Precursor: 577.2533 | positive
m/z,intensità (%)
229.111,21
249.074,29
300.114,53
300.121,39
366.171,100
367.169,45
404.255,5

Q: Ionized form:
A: [2M+Na]+
Q: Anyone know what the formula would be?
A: C15H19NO4
Q: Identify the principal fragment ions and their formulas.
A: 300.121 C15H19NNaO4+
Q: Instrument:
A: Bruker timsTOF Pro 2
Q: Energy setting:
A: 20/40/60 eV combined
Q: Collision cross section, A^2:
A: 224.4
